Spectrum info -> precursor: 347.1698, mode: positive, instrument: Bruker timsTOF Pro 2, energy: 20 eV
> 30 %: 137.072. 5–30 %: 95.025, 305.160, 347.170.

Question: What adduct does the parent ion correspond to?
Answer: [M+H]+
Question: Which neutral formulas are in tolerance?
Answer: C15H21F3N4O2 (+2.5 ppm), C15H29F3OS2 (+3.8 ppm), C13H26N6OS2 (+4.5 ppm); 57 CHNOPSFCl formulas within 10 ppm
Question: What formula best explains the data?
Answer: C15H21F3N4O2
Question: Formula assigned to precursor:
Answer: C15H22F3N4O2+
Question: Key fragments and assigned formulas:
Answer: 305.160 C13H20F3N4O+
Question: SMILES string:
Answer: CC(=O)N1CC(NC(=O)c2cnn(C(C)C)c2)CCC1C(F)(F)F
